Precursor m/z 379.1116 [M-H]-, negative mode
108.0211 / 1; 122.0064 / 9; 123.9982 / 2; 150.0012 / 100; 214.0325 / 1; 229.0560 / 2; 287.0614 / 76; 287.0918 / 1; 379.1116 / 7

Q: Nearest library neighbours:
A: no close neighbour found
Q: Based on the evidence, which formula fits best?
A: C21H20N2O3S
Q: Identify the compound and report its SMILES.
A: COc1ccc(OCC(=O)Nc2ccc(SCc3cccnc3)cc2)cc1
Q: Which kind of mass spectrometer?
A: Orbitrap ID-X
Q: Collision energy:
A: NCE 20/30/60 merged
